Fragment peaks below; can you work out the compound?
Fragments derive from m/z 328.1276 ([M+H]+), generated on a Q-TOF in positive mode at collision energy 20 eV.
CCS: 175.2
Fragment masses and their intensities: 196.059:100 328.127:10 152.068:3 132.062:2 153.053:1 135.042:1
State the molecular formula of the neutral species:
C15H16F3N3O2
Unsaturation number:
8
Best-matching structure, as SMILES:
Cc1ccc(-c2noc(N3CCC(O)(C(F)(F)F)CC3)n2)cc1
